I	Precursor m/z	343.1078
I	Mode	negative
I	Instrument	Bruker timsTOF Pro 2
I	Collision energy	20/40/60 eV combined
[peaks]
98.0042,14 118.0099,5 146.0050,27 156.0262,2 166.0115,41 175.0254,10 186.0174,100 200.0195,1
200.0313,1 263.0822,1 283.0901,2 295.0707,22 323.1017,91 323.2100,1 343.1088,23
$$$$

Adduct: [M-H]-
Candidate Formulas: C16H16F4N2O2 (+0.8 ppm), C18H20ClF3O (-1.2 ppm), C15H22Cl2N4O (-5.8 ppm); 79 CHNOPSFCl formulas within 10 ppm
Formula: C16H16F4N2O2
Fragments: 323.1017 C16H14F3N2O2-, 295.0707 C14H10F3N2O2-, 186.0174 C8H3F3NO-, 166.0115 C8H2F2NO-, 118.0099 C7HFN-
Neutral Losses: FH (hydrogen fluoride) to 323.1017
Smiles: O=C(Nc1cc(C(F)(F)F)ccc1F)C1CCCN1C(=O)C1CC1
Name: 1-cyclopropanecarbonyl-N-[2-fluoro-5-(trifluoromethyl)phenyl]pyrrolidine-2-carboxamide
